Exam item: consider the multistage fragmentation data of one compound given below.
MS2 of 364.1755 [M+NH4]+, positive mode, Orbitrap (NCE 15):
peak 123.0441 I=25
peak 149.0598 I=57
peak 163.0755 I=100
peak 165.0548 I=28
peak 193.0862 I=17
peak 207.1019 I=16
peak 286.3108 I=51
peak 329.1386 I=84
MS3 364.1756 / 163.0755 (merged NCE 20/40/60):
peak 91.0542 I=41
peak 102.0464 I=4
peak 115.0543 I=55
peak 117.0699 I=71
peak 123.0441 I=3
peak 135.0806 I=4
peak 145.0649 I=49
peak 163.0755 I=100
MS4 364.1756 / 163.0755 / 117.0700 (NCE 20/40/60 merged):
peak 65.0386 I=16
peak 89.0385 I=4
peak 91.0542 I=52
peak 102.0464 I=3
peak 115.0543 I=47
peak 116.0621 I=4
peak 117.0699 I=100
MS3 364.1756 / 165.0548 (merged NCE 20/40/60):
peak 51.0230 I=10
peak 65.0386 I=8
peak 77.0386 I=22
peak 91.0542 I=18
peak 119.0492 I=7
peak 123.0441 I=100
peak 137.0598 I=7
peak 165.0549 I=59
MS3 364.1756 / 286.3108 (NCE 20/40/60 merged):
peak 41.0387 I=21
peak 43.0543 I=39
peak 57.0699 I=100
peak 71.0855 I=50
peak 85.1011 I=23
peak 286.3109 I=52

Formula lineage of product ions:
C19H26NO6+, minus C9H15NO4 gives C10H11O2+, minus CH2O2 gives C9H9+
C19H26NO6+, minus C10H17NO3 gives C9H9O3+
FORMULA: C19H22O6
SMILES: O=C(CCc1ccc(O)c(O)c1)CCC(O)Cc1ccc(O)c(O)c1
